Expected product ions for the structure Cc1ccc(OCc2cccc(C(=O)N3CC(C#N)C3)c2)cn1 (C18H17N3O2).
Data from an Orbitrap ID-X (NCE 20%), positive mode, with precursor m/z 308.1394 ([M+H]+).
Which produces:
TALL [30-100%]:
244.097 308.140 [C18H18N3O2+]
MEDIUM [5-30%]:
199.087 [C12H11N2O+]
SHORT [0-5%]:
119.049 [C8H7O+] 226.087 [C14H12NO2+] 255.113 [C15H15N2O2+]
